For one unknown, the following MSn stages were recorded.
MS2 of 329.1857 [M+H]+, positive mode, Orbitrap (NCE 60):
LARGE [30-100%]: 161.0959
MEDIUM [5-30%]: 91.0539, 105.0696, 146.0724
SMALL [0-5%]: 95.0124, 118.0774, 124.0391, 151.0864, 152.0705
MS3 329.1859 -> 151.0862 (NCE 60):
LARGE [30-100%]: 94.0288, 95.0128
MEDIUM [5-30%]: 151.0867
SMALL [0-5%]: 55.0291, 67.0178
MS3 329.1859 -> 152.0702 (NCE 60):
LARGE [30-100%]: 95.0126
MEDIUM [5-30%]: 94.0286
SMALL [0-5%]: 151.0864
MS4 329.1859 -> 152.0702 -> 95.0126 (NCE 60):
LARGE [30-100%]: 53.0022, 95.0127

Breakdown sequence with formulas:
C19H25N2O3+ -(C11H14O2)-> C8H11N2O+
C19H25N2O3+ -(C11H15NO)-> C8H10NO2+ -(C3H7N)-> C5H3O2+
What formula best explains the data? C19H24N2O3. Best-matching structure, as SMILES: CC(C)(C)c1ccc(C(=O)NCCCNC(=O)c2ccco2)cc1.
